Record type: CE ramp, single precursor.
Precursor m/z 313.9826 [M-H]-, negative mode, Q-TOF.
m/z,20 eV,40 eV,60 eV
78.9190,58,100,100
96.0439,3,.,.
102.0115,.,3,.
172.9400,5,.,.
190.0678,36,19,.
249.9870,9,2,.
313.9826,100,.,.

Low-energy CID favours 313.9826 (C12H10BrFNO3-), whereas high-energy CID favours 78.9190 (Br-).
Main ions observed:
190.0678 C11H9FNO-; 78.9190 Br-
Write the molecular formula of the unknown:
C12H11BrFNO3
In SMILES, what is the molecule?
O=C(O)C1CCCN1C(=O)c1cc(F)cc(Br)c1
